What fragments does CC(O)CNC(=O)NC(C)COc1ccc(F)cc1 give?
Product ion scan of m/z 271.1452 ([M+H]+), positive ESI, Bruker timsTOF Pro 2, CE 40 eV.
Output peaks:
# dominant
111.024 [C6H4FO+]; 125.040 [C7H6FO+]
# intermediate
76.076 [C3H10NO+]; 83.030 [C5H4F+]; 95.030 [C6H4F+]; 97.045 [C6H6F+]; 105.070; 113.040 [C6H6FO+]; 153.072 [C9H10FO+]
# minor
75.023 [C6H3+]; 77.040; 84.045 [C4H6NO+]; 109.045 [C7H6F+]; 123.061 [C8H8F+]; 141.102 [C7H13N2O+]; 170.098 [C9H13FNO+]
CCS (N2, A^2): 162.5
